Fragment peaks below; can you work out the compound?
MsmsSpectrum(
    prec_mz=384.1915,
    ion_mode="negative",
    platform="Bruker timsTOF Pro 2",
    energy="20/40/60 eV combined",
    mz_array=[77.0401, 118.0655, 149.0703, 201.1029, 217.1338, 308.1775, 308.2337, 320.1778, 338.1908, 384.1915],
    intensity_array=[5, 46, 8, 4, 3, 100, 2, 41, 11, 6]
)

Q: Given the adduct [M+HCOO]-, what is the neutral mass? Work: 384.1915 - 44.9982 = 339.1933 Da.
Formula: C20H25N3O2, -4.1 ppm, RDBE 10 (one of 27 candidates at 10 ppm).
Major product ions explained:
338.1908 C20H24N3O2-, loss of formic acid from the adduct (CH2O2)
320.1778 C20H22N3O-, loss of CH4O3
308.1775 C19H22N3O-, loss of C2H4O3
149.0703 C8H9N2O-, loss of C13H17NO3
118.0655 C8H8N-, loss of C13H18N2O4
Substructure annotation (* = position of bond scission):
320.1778 *CC(NC(=O)NCCN1CCc2ccccc2C1)c1ccccc1
308.1775 *C(NC(=O)NCCN1CCc2ccccc2C1)c1ccccc1
149.0703 *NC(=O)NC(*)c1ccccc1
118.0655 *CC(N*)c1ccccc1
Answer: 1-(2-hydroxy-1-phenylethyl)-3-[2-(1,2,3,4-tetrahydroisoquinolin-2-yl)ethyl]urea; C20H25N3O2; O=C(NCCN1CCc2ccccc2C1)NC(CO)c1ccccc1
